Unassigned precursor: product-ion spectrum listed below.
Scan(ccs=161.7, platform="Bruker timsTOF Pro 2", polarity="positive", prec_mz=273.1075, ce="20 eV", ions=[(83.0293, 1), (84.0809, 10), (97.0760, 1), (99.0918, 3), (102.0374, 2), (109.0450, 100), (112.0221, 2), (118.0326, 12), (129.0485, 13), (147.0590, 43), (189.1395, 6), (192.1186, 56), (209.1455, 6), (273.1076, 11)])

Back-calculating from [M+H]+, 273.1075 - 1.0073 yields a neutral mass of 272.1002 Da.
29 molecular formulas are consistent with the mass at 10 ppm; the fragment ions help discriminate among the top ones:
C12H17FN2O2S +2.7 ppm, 100%
C12H20N2OS2 -5.4 ppm, 76%
C7H20N4O3S2 +9.3 ppm, 92%
Highest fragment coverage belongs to C12H17FN2O2S, which deviates by +2.7 ppm and has RDBE 5.
Peak-by-peak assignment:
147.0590 C5H11N2OS+, loss of C7H7FO
129.0485 C5H9N2S+, loss of C7H9FO2
118.0326 C4H8NOS+, loss of C8H10FNO
109.0450 C7H6F+, loss of C5H12N2O2S; fluorobenzyl
99.0918 C5H11N2+, loss of C7H7FO2S
84.0809 C5H10N+, loss of C7H8FNO2S; tetrahydropyridinium (piperidine type)
Spectrum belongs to 1-[(4-fluorophenyl)methanesulfonyl]piperidin-3-amine (C12H17FN2O2S); structure given as NC1CCCN(S(=O)(=O)Cc2ccc(F)cc2)C1.
